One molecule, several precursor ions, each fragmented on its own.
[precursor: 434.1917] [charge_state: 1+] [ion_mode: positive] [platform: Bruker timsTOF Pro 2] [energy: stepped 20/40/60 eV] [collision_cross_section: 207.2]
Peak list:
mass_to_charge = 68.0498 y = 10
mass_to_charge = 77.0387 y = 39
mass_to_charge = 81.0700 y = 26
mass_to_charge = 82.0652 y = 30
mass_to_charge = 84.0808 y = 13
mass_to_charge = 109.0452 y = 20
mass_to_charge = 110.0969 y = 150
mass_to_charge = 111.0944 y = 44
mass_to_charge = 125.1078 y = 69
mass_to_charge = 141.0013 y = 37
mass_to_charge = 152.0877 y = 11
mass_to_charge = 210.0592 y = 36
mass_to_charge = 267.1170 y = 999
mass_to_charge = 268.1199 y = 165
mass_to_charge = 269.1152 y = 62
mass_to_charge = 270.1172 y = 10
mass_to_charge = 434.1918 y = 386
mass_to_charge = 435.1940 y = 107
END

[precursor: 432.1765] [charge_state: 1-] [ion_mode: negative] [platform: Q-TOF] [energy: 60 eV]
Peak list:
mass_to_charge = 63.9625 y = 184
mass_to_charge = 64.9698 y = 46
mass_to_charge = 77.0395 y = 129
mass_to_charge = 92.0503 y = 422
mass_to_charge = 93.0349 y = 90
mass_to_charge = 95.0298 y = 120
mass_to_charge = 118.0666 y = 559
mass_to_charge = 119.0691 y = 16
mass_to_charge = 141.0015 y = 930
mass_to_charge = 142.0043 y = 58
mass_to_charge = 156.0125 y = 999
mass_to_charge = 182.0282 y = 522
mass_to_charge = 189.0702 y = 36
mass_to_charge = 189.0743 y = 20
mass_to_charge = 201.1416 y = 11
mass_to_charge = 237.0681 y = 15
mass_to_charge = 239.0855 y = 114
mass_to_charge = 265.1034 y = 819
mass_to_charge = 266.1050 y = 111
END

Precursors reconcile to 433.1844 from 434.1917 as [M+H]+; 433.1838 from 432.1765 as [M-H]-.
Q: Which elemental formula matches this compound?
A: C22H28FN3O3S
Q: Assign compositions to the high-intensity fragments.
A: from the [M+H]+ precursor, 125.1078 C7H13N2+, 110.0969 C7H12N+, 82.0652 C5H8N+, 77.0387 C6H5+
Q: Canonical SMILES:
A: CC(C(=O)N(C)Cc1cccc(F)c1)N1CCC(NS(=O)(=O)c2ccccc2)CC1
